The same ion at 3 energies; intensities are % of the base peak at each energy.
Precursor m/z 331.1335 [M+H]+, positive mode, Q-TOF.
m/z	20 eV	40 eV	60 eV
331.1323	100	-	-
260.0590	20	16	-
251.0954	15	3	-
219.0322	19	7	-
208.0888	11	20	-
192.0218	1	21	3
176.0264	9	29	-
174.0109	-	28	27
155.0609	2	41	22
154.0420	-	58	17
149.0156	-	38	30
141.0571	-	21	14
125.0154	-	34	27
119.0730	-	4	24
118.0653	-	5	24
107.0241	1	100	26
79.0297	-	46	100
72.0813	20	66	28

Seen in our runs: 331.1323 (C17H20ClN4O+) tops the low-energy scan, 79.0297 (C4H3N2+) tops the high-energy scan.
{"formula": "C17H19ClN4O", "smiles": "Cc1nc(C#N)c(NCC(c2ccccc2Cl)N2CCCC2)o1"}
